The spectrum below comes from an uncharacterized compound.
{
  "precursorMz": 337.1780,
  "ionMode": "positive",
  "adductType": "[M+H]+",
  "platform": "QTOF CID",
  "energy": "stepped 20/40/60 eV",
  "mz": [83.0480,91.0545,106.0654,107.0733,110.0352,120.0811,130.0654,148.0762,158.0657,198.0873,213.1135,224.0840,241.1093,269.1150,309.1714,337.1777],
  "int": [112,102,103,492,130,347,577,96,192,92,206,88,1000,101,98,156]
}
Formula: C18H20N6O
Groups: amide, benzene ring, pyrazole
Smiles: Cc1cccc(-n2cc(C(=O)Nc3ccnn3C3CCCC3)nn2)c1
